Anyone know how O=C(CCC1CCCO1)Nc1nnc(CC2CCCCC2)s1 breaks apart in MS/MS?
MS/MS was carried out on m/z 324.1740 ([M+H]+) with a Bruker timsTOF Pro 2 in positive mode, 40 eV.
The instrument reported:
79.054:6[C6H7+] 81.070:15[C6H9+] 85.029:30[C4H5O2+] 109.065:5[C7H9O+] 116.028:4[C3H6N3S+] 127.076:30[C7H11O2+] 198.107:100[C9H16N3S+] 200.104:6
